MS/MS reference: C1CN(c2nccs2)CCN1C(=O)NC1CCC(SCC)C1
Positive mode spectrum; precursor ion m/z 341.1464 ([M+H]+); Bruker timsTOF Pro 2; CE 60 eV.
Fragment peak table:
# small
113.0172 125.0169
# medium
67.0542 70.0650 86.0055 101.0168 111.0015 129.0288 153.0481 170.0752
# large
100.0215 127.0328
Ion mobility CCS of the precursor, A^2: 172.7
